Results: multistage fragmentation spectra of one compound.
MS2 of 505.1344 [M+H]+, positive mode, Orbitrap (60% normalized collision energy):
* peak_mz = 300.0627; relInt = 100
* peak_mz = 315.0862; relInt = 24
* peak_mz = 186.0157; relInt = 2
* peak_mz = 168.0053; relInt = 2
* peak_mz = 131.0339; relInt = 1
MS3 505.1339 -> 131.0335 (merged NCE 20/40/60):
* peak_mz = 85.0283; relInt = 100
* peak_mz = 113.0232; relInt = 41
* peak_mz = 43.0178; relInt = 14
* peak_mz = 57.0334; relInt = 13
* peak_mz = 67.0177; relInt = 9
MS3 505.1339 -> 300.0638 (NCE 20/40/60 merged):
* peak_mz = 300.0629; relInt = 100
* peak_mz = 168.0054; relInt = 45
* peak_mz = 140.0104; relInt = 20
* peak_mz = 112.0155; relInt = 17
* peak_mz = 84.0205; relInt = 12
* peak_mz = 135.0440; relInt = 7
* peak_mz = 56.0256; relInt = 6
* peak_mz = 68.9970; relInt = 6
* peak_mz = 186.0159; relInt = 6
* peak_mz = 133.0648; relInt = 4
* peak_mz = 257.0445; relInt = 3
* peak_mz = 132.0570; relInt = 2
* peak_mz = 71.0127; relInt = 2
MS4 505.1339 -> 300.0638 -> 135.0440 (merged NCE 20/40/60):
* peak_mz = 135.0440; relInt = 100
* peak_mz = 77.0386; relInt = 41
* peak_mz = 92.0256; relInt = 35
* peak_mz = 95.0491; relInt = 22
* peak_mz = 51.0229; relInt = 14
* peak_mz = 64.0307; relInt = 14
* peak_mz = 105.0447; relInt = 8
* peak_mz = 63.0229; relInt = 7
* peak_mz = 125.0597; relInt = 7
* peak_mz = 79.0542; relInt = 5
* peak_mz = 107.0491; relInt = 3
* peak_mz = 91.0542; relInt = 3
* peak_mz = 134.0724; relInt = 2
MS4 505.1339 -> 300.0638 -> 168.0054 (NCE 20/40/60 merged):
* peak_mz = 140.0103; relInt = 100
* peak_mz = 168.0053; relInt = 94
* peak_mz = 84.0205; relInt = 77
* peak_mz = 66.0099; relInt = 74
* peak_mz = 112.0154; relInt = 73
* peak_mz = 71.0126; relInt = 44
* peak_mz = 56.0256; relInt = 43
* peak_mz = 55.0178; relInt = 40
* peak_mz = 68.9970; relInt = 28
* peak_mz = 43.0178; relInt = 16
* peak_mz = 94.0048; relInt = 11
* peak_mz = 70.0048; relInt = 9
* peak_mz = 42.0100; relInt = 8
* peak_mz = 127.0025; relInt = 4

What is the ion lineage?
C24H25O12+ -(C19H18O8)-> C5H7O4+
C24H25O12+ -(C8H13O6)-> C16H12O6+
1. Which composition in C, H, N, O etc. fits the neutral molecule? C24H24O12
2. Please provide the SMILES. COC(=O)C1OC(Oc2cc3oc(-c4ccc(OC)cc4)cc(=O)c3c(O)c2OC)C(O)C(O)C1O
3. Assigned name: Comanthosid A
4. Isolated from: Comanthosphace japonica
